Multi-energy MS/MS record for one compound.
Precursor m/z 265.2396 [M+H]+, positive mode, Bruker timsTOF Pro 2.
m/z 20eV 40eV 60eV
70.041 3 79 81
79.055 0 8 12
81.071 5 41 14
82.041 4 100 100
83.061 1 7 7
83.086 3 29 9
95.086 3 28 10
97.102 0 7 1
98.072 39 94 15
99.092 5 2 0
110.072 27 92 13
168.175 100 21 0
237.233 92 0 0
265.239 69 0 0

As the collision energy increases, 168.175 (C11H22N+) gives way to 82.041 (C3H4N3+) as the dominant ion.
FRAGMENTS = 168.175 C11H22N+; 110.072 C5H8N3+; 98.072 C4H8N3+; 95.086 C7H11+; 83.086 C6H11+; 82.041 C3H4N3+; 81.071 C6H9+; 79.055 C6H7+
FORMULA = C15H28N4
SMILES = CCn1nncc1CNCC1CCC(C(C)C)CC1
